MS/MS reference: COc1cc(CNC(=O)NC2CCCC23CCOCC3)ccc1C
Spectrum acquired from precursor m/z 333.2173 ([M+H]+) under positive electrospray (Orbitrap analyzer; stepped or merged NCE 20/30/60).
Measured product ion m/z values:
67.0539 8
79.0539 9
91.0540 3
93.0696 10
95.0852 36
103.0539 3
105.0696 9
109.1010 2
120.0567 4
121.1010 5
135.0803 100
139.1117 13
152.1069 8
156.1383 28
333.2170 4
